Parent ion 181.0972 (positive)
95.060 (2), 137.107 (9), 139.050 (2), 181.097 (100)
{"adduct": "[M+H]+", "formula": "C9H12N2O2", "precursor_ion": "C9H13N2O2+", "fragments": "137.107 C8H13N2+", "neutral_losses": "CO2 (carbon dioxide) to 137.107", "smiles": "n1c2c(c(C(=O)O)n1C)CCCC2", "name": "2-Methyl-4,5,6,7-tetrahydro-2H-indazole-3-carboxylic acid", "instrument": "Orbitrap ID-X", "collision_energy": "NCE 20%"}
